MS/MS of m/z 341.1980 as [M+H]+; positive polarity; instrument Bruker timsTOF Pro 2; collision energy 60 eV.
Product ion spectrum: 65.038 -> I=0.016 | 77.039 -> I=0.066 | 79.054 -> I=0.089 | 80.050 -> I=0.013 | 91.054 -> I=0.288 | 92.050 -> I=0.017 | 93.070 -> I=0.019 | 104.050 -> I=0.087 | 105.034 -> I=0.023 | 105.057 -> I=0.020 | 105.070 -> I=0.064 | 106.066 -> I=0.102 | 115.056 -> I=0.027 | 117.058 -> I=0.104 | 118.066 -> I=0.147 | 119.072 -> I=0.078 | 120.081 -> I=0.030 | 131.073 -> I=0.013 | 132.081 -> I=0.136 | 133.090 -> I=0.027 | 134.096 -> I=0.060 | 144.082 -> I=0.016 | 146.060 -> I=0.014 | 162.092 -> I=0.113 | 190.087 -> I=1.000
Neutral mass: 340.1899
Seeing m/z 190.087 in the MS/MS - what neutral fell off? C8H13N3
Which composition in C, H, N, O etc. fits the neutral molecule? C19H24N4O2
Structural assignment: c1cc(C(=O)N2CCCC2Cn2cccn2)ccc1N1CCOCC1
